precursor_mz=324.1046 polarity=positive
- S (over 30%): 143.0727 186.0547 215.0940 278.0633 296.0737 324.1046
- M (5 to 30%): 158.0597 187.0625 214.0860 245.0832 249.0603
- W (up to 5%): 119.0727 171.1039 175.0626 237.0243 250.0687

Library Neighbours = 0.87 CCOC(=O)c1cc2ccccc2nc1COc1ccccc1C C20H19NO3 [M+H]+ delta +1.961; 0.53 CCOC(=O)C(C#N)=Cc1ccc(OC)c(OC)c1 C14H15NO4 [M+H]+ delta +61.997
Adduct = [M+H]+
Candidate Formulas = C7H17F3N5O4P (+0.9 ppm), C11H13N7O5 (-1.5 ppm), C10H21Cl2F2N3O2 (-1.7 ppm), C19H17NO2S (-2.1 ppm), C14H20F3NS2 (-5.0 ppm); 27 CHNOPSFCl formulas within 5 ppm
Formula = C19H17NO2S
Fragments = 296.0737 C17H14NO2S+; 278.0633 C17H12NOS+; 249.0603 C16H11NS+; 215.0940 C13H13NO2+; 214.0860 C13H12NO2+; 187.0625 C11H9NO2+; 186.0547 C11H8NO2+; 143.0727 C10H9N+
Smiles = CCOC(=O)c1cc2ccccc2nc1CSc1ccccc1
Instrument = Orbitrap ID-X
Collision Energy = 30% (normalized)
